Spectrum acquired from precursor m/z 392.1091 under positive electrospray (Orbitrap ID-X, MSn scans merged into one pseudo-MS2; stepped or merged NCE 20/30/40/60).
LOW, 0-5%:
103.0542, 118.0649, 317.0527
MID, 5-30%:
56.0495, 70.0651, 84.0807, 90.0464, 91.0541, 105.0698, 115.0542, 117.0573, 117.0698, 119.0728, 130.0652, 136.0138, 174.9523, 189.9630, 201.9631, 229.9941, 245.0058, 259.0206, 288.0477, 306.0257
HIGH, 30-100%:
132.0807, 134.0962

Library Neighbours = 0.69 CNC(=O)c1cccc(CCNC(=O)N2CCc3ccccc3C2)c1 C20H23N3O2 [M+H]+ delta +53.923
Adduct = [M+H]+
Formula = C18H21N3O3S2
Fragments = 259.0206 C9H11N2O3S2+, 229.9941 C8H8NO3S2+, 201.9631 C6H4NO3S2+, 134.0962 C9H12N+, 132.0807 C9H10N+, 117.0573 C8H7N+, 105.0698 C8H9+, 56.0495 C3H6N+
Name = N-[(azetidin-3-yl)methyl]-3-(1,2,3,4-tetrahydroisoquinoline-2-sulfonyl)thiophene-2-carboxamide
Smiles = O=C(NCC1CNC1)c1sccc1S(=O)(=O)N1CCc2ccccc2C1
